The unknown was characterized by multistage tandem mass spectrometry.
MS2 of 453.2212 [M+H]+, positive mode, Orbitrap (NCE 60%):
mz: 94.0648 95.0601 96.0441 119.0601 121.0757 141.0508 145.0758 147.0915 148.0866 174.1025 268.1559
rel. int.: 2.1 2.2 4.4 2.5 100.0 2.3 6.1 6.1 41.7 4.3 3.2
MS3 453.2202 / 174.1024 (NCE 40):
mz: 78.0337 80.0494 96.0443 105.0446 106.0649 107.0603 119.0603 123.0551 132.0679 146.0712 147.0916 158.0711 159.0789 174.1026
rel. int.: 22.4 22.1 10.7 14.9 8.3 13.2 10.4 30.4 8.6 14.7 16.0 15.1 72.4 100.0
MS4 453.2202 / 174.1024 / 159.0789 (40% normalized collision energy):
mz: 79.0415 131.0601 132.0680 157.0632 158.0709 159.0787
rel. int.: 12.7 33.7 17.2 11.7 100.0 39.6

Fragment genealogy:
C24H27F2N6O+, minus C14H15F2N3O gives C10H12N3+, minus CH3 gives C9H9N3+
Q: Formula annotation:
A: C24H26F2N6O
Q: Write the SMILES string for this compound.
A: CC(NC(=O)CCc1ccc(F)c(F)c1)c1cncc(N2CCN(c3ccccn3)CC2)n1
